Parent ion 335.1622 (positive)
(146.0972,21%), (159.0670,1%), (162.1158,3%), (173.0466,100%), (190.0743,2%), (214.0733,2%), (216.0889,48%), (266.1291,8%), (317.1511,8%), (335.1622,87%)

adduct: [M+H]+
formula: C18H18N6O
fragments: 317.1511 C18H17N6+; 266.1291 C16H16N3O+; 216.0889 C10H10N5O+; 173.0466 C8H5N4O+; 146.0972 C10H12N+
smiles: CN1CCN(C(=O)c2cccnc2-n2cncn2)Cc2ccccc21
instrument: Bruker timsTOF Pro 2
collision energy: 20 eV
ccs: 172.5
